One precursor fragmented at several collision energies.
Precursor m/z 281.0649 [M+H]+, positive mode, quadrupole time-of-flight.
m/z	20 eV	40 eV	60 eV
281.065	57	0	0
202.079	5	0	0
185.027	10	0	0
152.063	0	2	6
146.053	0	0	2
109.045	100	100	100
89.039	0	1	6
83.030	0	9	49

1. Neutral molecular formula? C14H13FO3S
2. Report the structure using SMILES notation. Fc1cccc(COc2ccc(S(C)(=O)=O)cc2)c1
